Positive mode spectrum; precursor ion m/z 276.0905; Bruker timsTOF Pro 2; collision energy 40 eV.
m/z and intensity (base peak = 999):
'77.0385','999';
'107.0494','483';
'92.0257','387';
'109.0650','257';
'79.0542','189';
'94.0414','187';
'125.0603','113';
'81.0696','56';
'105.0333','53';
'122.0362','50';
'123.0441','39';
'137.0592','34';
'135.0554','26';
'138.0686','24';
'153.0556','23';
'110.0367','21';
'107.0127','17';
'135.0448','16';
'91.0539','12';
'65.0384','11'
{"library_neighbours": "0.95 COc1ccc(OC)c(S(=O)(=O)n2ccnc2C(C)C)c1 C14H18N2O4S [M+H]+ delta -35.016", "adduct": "[M+H]+", "neutral_mass": "275.0827", "candidate_formulas": "C6H16Cl2FN7 (+1.4 ppm), C11H17NO5S (+1.7 ppm), C8H16ClF2N3O3 (-5.8 ppm); 33 CHNOPSFCl formulas within 10 ppm", "formula": "C11H17NO5S", "diagnostic_ions": "77.0385 = phenyl", "groups": "alcohol, methoxy, sulfonamide, benzene ring", "smiles": "COc1ccc(OC)c(S(=O)(=O)NCCCO)c1"}
